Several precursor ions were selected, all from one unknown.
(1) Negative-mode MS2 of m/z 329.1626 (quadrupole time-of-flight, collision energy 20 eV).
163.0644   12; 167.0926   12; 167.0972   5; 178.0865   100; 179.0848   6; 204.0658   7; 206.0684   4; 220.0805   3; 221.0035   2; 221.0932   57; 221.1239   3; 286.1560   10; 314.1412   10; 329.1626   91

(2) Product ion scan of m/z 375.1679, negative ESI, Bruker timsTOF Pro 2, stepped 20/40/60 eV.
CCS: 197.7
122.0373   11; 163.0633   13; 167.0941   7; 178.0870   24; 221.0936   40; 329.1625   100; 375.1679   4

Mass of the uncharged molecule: 330.1699 from 329.1626 as [M-H]-; 330.1697 from 375.1679 as [M+HCOO]-.
Formula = C17H22N4O3
Fragments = from the [M-H]- precursor, 314.1412 C16H18N4O3-; 167.0972 C9H13NO2-; 163.0644 C7H7N4O-
Smiles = COc1cccc2c1OCC(NC(=O)NCCc1ccnn1C)C2
